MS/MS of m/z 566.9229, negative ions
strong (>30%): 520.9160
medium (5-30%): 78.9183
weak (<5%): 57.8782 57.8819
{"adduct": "[M+HCOO]-", "formula": "C20H16Br2N2O3S", "fragments": "520.9160 C20H15Br2N2O3S-, 78.9183 Br-", "diagnostic_ions": "78.9183 = bromide", "class": "Benzene and substituted derivatives / Anilides", "smiles": "O=C(Nc1ccc(Br)cc1)c1ccc(Br)c(S(=O)(=O)NCc2ccccc2)c1", "name": "RS-1", "instrument": "Orbitrap ID-X", "collision_energy": "NCE 15"}
